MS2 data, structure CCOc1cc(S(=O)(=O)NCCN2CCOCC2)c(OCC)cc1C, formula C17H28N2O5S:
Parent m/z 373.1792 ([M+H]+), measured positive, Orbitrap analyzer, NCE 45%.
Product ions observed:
#M/Z	Abund	Annotation
70.0648	0.105	C4H8N+
84.0804	0.053	C5H10N+
95.0851	0.020
100.0754	0.203	C5H10NO+
112.0755	0.020	C6H10NO+
114.0910	1.000	C6H12NO+
123.0801	0.022	C8H11O+
151.0752	0.193	C9H11O2+
167.0703	0.031
171.0111	0.025
179.1069	0.021	C11H15O2+
180.1148	0.021	C11H16O2+
193.0642	0.076	C6H13N2O3S+
199.0424	0.047	C9H11O3S+
286.1131	0.020
373.1811	0.024	C17H29N2O5S+
